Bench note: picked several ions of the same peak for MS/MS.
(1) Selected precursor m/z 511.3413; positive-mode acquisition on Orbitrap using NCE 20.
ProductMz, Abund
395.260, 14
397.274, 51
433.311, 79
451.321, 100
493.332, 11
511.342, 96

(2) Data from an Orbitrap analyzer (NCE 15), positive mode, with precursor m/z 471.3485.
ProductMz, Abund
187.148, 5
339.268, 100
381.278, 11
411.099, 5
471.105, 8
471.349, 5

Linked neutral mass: 488.3521 from 511.3413 as [M+Na]+; 488.3518 from 471.3485 as [M+H-H2O]+
{"formula": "C30H48O5", "fragments": "from the [M+Na]+ precursor, 493.332 C30H46NaO4+; 451.321 C30H43O3+; 433.311 C30H41O2+; 397.274 C26H37O3+; 395.260 C26H35O3+", "class": "Triterpenoids", "smiles": "CC1CC(C(O)C(C)(C)O)OC2CC3(C)C(=C12)CC(O)C1C2(C)CCC(=O)C(C)(C)C2CCC13C", "name": "alisol F"}
